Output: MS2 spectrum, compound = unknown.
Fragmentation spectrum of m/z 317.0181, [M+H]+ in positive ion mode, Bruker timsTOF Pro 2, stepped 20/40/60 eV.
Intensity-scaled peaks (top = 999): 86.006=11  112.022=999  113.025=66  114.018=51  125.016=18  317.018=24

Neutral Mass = 316.0107
Precursor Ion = C12H14ClN2O2S2+
Fragments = 112.022 C5H6NS+
Formula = C12H13ClN2O2S2
Rdbe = 7
Groups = sulfonamide; benzene ring; thiazole; aryl chloride
Smiles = Cc1cccc(Cl)c1S(=O)(=O)NC(C)c1nccs1
